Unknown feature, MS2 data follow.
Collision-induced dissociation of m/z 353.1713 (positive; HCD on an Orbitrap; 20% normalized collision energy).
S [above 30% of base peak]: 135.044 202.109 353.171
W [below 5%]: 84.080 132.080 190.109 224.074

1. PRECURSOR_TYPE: [M+H]+
2. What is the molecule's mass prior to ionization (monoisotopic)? 352.1648
3. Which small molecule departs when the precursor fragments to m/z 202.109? C8H9NO2
4. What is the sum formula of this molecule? C18H20N6O2
5. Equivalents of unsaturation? 12
6. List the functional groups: amide; methoxy; benzene ring; pyrazole
7. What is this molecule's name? 3-ethyl-5-[5-(4-methoxybenzoyl)-2H,4H,5H,6H,7H-pyrazolo[4,3-c]pyridin-7-yl]-4H-1,2,4-triazole
8. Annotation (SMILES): CCc1nc(C2CN(C(=O)c3ccc(OC)cc3)Cc3cn[nH]c32)n[nH]1
